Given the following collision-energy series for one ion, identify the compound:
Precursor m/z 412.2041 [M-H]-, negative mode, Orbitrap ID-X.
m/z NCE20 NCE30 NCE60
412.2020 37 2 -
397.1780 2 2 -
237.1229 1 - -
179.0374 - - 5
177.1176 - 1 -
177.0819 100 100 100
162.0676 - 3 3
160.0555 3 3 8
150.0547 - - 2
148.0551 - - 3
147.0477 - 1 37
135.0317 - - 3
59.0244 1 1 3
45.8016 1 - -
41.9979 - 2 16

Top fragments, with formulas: 41.9979 CNO-. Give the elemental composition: C23H28FN3O3. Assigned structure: O(C)c1ccc(C(NC(=O)NCCc2c[nH]c3ccc(F)cc23)C(C)C)cc1OC. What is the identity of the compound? 1-[1-(3,4-dimethoxyphenyl)-2-methylpropyl]-3-[2-(5-fluoro-1H-indol-3-yl)ethyl]urea.
